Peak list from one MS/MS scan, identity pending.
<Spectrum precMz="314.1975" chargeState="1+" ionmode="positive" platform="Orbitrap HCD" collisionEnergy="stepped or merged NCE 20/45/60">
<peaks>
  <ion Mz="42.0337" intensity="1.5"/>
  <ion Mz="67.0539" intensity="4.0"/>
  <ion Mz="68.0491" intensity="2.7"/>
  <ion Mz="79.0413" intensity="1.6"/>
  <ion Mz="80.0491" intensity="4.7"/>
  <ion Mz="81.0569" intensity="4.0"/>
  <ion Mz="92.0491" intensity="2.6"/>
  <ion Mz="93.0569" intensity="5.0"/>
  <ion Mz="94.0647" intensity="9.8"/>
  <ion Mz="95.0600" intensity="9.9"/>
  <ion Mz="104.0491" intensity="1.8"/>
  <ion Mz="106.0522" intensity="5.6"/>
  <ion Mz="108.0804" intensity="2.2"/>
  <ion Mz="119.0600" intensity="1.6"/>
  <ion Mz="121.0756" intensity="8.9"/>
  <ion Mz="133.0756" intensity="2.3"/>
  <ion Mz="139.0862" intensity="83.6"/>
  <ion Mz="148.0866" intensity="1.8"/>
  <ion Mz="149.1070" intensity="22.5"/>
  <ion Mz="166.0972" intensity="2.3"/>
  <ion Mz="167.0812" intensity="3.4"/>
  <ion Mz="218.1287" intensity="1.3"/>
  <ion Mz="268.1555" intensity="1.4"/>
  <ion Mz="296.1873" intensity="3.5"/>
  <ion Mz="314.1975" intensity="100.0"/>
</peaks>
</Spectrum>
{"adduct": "[M+H]+", "neutral_mass": "313.1903", "precursor_ion": "C17H24N5O+", "formula": "C17H23N5O", "rdbe": "9", "groups": "amide; aniline nitrogen; pyridine; piperidine; pyrazole", "smiles": "n1ccc(C2CCCCN2C(=O)c2cc(N(C)C)ccn2)n1C"}
